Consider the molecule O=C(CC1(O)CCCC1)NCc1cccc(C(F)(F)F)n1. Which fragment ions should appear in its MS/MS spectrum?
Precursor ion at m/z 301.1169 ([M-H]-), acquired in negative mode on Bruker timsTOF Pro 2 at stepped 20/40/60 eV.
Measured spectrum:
217.0602|100 = C9H8F3N2O-
146.0224|10 = C6H3F3N-
126.0162|10 = C6H2F2N-
154.0479|7
174.0537|6
197.0533|5 = C9H7F2N2O-
155.0427|4 = C7H5F2N2-
106.0099|3 = C6HFN-
CCS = 169.9
